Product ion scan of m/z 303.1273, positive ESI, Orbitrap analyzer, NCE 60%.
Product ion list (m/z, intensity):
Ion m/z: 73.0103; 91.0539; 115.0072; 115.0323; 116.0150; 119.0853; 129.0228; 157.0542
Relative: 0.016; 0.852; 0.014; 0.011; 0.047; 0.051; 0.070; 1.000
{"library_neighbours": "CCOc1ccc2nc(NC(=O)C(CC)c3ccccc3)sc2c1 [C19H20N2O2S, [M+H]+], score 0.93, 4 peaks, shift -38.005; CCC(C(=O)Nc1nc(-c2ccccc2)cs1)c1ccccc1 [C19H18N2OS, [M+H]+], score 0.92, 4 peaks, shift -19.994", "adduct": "[M+H]+", "formula": "C15H18N4OS", "smiles": "c1ccccc1C(CC)C(=O)Nc1nnc2n1CCCS2"}
